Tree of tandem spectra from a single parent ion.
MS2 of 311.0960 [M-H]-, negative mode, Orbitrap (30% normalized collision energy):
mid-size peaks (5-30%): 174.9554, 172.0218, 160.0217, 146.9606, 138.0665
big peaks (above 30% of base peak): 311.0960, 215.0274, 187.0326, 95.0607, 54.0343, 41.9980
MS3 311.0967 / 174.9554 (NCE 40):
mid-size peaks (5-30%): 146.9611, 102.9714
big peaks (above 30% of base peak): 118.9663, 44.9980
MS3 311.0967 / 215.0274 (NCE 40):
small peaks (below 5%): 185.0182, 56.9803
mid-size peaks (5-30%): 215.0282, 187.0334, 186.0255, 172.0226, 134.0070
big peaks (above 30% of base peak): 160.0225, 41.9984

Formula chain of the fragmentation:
C16H15N4OS-, minus C5H8N2 gives C11H7N2OS-
{"formula": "C16H16N4OS", "smiles": "Cc1cc(C(=O)NCc2cccnc2-c2ccsc2)n(C)n1"}
